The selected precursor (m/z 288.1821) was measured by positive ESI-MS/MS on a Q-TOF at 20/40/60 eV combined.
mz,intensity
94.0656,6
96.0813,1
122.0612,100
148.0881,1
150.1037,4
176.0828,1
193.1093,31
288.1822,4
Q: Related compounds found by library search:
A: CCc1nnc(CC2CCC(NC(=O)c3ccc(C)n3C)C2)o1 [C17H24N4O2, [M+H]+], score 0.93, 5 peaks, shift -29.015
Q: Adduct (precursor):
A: [M+H]+
Q: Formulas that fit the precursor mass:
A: C15H21N5O (+0.7 ppm), C15H29NS2 (+2.4 ppm), C13H26N3O2P (-5.0 ppm), C9H23F2N5O3 (-7.2 ppm); 9 CHNOPSFCl formulas within 10 ppm
Q: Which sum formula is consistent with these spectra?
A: C15H21N5O
Q: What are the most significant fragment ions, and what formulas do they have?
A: 193.1093 C9H13N4O+; 122.0612 C7H8NO+; 94.0656 C6H8N+
Q: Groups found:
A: amide; piperidine
Q: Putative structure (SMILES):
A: Cc1nc(C2CCCCN2C(=O)c2ccc(C)n2C)n[nH]1
